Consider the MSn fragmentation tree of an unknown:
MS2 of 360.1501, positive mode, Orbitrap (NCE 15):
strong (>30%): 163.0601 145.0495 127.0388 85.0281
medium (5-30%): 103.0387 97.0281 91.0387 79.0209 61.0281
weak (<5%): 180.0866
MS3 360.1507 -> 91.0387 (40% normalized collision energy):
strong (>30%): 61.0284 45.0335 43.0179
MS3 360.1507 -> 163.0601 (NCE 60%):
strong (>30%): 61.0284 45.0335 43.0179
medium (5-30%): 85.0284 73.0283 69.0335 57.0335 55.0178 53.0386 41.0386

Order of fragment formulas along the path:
C12H26NO11+ -(C9H19NO8)-> C3H7O3+
C12H26NO11+ -(C6H15NO6)-> C6H11O5+
Adduct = [M+NH4]+
Formula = C12H22O11
Smiles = O=CC(O)C(O)C(O)C(O)COC1OC(CO)C(O)C(O)C1O
Name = Melibiose, pure
